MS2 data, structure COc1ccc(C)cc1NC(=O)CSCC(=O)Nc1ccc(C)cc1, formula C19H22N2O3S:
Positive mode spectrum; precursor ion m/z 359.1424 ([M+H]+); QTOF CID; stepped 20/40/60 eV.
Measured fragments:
strong (>30%): 120.081 [C8H10N+] 150.092 [C9H12NO+] 194.064 [C10H12NOS+]
medium (5-30%): 134.061 [C8H8NO+] 135.068 [C8H9NO+] 222.059 [C11H12NO2S+] 224.075 [C11H14NO2S+] 252.069 [C12H14NO3S+]
Ion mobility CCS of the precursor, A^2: 194.7
